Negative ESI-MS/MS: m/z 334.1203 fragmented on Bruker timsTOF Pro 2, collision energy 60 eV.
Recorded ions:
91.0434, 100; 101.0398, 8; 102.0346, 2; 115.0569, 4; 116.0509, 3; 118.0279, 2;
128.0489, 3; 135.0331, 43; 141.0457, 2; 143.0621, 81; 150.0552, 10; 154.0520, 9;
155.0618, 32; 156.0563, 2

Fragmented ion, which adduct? [M-H]-
Exact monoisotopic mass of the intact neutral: 335.1270
How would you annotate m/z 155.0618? C10H7N2-
Top-ranked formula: C19H17N3O3
Proposed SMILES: c1ccccc1-c1cnn(CC(=O)Nc2ccc(C(=O)OC)cc2)c1
